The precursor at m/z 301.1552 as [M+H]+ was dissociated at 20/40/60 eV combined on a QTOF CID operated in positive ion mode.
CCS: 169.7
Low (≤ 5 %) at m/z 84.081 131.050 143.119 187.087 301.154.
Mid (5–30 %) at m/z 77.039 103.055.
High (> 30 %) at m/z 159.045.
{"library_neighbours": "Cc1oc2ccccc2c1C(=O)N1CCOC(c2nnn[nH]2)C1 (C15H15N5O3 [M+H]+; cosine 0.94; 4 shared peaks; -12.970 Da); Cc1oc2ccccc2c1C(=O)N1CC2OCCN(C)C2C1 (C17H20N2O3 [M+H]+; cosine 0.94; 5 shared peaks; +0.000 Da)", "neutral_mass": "300.1474", "formula": "C17H20N2O3", "rdbe": "9", "smiles": "Cc1oc2ccccc2c1C(=O)N(C)C1CCCCNC1=O"}
